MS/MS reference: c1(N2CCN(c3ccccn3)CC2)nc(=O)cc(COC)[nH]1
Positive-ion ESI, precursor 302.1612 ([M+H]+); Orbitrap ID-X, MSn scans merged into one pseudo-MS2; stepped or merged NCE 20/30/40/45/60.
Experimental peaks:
mz: 51.0229 | RelativeIntensity: 16 / mz: 78.0337 | RelativeIntensity: 26 / mz: 96.0443 | RelativeIntensity: 36 / mz: 121.0759 | RelativeIntensity: 100 / mz: 122.0711 | RelativeIntensity: 18 / mz: 147.0915 | RelativeIntensity: 26 / mz: 150.0661 | RelativeIntensity: 32 / mz: 151.0739 | RelativeIntensity: 14 / mz: 182.0923 | RelativeIntensity: 86 / mz: 302.1610 | RelativeIntensity: 99
